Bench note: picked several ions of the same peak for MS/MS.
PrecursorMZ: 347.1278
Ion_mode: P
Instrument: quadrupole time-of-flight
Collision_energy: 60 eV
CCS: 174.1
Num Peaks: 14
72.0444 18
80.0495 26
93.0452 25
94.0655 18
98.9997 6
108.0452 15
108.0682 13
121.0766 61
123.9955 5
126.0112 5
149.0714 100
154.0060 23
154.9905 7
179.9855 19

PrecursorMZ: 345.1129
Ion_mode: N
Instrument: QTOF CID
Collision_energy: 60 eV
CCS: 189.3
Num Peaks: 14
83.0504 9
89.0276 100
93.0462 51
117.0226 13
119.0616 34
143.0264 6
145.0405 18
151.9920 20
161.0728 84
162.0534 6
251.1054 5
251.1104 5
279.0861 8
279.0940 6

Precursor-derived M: 346.1205 from 347.1278 as [M+H]+; 346.1202 from 345.1129 as [M-H]-.
Question: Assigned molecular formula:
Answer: C17H19ClN4O2
Question: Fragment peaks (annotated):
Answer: from the [M-H]- precursor, 161.0728 C9H9N2O-; 151.9920 C7H3ClNO-; 119.0616 C7H7N2-; 93.0462 C5H5N2-; 89.0276 C6H3N-
Question: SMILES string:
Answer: CCc1nc(C)ncc1C(=O)Nc1ccc(C(=O)N(C)C)c(Cl)c1
